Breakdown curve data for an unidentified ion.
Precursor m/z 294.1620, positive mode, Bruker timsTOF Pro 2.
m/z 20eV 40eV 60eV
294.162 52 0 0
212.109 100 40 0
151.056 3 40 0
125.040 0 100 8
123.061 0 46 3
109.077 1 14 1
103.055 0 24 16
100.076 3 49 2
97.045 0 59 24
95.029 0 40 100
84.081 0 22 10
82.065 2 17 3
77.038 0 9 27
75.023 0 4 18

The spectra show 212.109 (C11H15FNO2+) as the strongest signal at low energy, with 95.029 (C6H4F+) taking its place at high energy.
By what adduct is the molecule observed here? [M+H]+
MS2 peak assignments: 212.109 C11H15FNO2+, 151.056 C9H8FO+, 125.040 C7H6FO+, 123.061 C8H8F+, 109.077 C6H9N2+, 103.055 C8H7+, 100.076 C5H10NO+, 97.045 C6H6F+
What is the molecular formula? C15H20FN3O2
Structure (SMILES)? Cc1cnn(CCNCC(O)COc2ccc(F)cc2)c1
